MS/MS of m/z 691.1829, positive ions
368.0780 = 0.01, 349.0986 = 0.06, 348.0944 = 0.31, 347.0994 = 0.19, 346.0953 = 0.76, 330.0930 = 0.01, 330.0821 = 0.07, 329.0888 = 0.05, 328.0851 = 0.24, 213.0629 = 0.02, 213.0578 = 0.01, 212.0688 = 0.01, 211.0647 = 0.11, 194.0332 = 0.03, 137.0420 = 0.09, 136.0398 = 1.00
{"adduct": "[2M+H]+", "formula": "C17H16ClN3O3", "fragments": "346.0953 C17H17ClN3O3+, 328.0851 C17H15ClN3O2+, 136.0398 C7H6NO2+", "groups": "amide; lactam; benzene ring; pyridine; aryl chloride", "smiles": "Cc1cc(=O)[nH]cc1C(=O)NC1CCN(c2ccccc2Cl)C1=O", "name": "N-[1-(2-chlorophenyl)-2-oxopyrrolidin-3-yl]-4-methyl-6-oxo-1,6-dihydropyridine-3-carboxamide", "instrument": "Bruker timsTOF Pro 2", "collision_energy": "40 eV", "ccs": "255.8"}
